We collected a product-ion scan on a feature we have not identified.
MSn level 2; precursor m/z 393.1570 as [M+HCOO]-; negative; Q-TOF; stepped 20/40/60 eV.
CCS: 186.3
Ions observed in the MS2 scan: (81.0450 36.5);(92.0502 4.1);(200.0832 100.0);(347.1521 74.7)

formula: C20H20N4O2
smiles: Cc1ncc(C(=O)NCCc2cccc(C(N)=O)c2)n1-c1ccccc1
name: N-[2-(3-carbamoylphenyl)ethyl]-2-methyl-1-phenyl-1H-imidazole-5-carboxamide
